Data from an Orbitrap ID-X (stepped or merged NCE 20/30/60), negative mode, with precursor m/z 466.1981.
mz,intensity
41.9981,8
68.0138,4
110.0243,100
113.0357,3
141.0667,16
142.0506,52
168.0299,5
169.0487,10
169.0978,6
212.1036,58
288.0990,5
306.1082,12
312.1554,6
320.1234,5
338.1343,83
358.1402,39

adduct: [M-H]-
formula: C22H30FN3O7
smiles: COC(=O)CC(NC(=O)C(C)NC(=O)C(NC(=O)OCc1ccccc1)C(C)C)C(=O)CF
